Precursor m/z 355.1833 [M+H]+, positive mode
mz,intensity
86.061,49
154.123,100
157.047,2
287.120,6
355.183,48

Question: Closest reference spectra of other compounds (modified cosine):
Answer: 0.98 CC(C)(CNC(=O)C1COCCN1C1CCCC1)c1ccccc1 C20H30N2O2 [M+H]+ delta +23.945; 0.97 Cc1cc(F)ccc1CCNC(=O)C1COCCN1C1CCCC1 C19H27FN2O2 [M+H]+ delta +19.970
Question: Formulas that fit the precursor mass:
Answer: C18H24F2N2O3 (+1.5 ppm), C13H27FN4O4S (+6.5 ppm), C15H28F2N2O3S (-8.0 ppm), C16H26N4O3S (+9.8 ppm); 50 CHNOPSFCl formulas within 10 ppm
Question: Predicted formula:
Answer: C18H24F2N2O3
Question: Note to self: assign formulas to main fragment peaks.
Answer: 287.120 C13H17F2N2O3+; 154.123 C9H16NO+; 86.061 C4H8NO+
Question: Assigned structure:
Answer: C1CCCC1N1CCOCC1C(=O)NCc1cccc(OC(F)F)c1
Question: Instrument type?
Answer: Bruker timsTOF Pro 2
Question: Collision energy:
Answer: 20/40/60 eV combined
Question: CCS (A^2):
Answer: 180.7
